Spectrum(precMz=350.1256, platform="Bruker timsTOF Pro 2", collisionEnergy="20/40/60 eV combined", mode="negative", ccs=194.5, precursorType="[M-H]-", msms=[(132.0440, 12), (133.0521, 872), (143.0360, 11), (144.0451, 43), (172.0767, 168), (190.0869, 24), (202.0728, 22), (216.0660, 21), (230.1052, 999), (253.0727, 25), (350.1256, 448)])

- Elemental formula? C18H17N5O3
- Give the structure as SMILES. O=C(Nc1ccc2nncn2c1)C1CCCN1C(=O)c1ccccc1O
